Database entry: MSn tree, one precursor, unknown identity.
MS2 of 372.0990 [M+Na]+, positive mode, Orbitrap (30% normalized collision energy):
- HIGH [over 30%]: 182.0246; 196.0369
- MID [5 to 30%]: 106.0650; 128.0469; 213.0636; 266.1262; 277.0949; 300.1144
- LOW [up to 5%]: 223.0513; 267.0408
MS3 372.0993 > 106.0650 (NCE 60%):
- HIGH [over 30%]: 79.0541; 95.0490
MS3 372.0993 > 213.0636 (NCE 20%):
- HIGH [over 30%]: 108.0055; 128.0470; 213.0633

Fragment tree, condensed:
C16H19N3NaO4S+ -(C9H11N2NaO4S)-> C7H8N+
C16H19N3NaO4S+ -(C6H9NO2S)-> C10H10N2NaO2+
formula: C16H19N3O4S
np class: Amino acids and Peptides / β-lactams / Penicillins
smiles: CC1(C)SC2C(NC(=O)C(N)c3ccccc3)C(=O)N2C1C(=O)O
name: Ampicillin
